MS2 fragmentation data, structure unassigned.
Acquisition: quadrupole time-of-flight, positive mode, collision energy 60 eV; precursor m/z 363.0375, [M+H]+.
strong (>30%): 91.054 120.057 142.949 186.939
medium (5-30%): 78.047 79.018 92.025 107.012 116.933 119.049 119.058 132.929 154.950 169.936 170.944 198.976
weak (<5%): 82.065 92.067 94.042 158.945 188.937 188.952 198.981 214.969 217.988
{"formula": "C13H19BrN2O3S", "smiles": "N1(S(=O)(=O)c2ccc(OCC)c(Br)c2)CCC(N)CC1"}
